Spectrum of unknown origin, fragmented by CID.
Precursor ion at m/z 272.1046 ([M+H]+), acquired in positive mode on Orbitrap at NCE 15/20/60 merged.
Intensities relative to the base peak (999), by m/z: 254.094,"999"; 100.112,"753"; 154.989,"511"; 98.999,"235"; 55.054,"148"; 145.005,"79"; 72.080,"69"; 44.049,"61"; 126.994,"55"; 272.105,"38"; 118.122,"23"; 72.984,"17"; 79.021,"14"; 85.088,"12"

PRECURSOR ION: C13H19ClNO3+
FRAGMENTS: 254.094 C13H17ClNO2+; 154.989 C7H4ClO2+; 100.112 C6H14N+
FORMULA: C13H18ClNO3
SMILES: CCN(CC(C)(C)O)C(=O)c1cc(Cl)ccc1O
